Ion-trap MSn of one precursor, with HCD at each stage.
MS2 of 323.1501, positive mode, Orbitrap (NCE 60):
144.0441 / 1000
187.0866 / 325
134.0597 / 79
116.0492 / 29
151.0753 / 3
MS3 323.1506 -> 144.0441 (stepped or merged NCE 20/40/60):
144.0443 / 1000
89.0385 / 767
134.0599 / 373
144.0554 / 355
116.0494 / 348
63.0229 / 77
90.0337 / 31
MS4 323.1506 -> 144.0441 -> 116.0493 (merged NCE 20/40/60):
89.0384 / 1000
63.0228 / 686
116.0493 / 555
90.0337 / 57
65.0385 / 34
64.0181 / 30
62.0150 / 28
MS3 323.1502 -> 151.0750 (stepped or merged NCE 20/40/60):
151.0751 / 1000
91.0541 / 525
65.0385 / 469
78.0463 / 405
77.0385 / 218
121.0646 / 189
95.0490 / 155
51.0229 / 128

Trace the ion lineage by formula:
C18H19N4O2+ -(C9H13N3O)-> C9H6NO+ -(CO)-> C8H6N+
{"adduct": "[M+H]+", "formula": "C18H18N4O2", "smiles": "O=C(NCCn1cnc(C2CC2)cc1=O)c1ccc2cc[nH]c2c1"}
